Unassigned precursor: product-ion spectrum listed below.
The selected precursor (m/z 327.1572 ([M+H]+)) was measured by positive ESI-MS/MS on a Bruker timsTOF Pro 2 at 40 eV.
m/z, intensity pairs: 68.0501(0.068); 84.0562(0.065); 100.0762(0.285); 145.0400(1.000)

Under [M+H]+, neutral M equals 327.1572 - 1.0073 = 326.1499 Da.
Of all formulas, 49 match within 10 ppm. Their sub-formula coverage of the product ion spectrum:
C10H24Cl2N8 -0.5 ppm, 100%
C16H18N6O2 +2.5 ppm, 100%
C11H19ClN10 +5.1 ppm, 100%
C11H16F2N10 -8.7 ppm, 100%
Explained-intensity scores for C16H18N6O2 and C10H24Cl2N8 are indistinguishable; the molecular formula is C16H18N6O2 (+2.5 ppm, RDBE 11).
Candidate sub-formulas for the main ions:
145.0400 C8H5N2O+, loss of C8H14N4O
100.0762 C5H10NO+, loss of C11H9N5O
84.0562 C3H6N3+, loss of C13H13N3O2
68.0501 C4H6N+, loss of C12H13N5O2
The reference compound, C1(c2nncn2C)CC(OC)CN1C(=O)c1n[nH]c2ccccc12, has the formula C16H18N6O2.
